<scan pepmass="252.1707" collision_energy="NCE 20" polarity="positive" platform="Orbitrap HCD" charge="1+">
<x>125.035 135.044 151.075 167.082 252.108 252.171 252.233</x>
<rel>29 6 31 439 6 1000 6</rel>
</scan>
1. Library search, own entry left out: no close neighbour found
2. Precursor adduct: [M+H]+
3. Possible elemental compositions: C13H21N3O2 (+0.2 ppm), C8H22ClN7 (+3.6 ppm), C10H22FN3O3 (-4.4 ppm)
4. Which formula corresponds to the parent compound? C13H21N3O2
5. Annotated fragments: 167.082 C8H11N2O2+
6. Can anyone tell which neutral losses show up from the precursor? C5H11N (piperidine) to 167.082
7. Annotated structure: CC(CNC(=O)c1cocn1)CN1CCCCC1
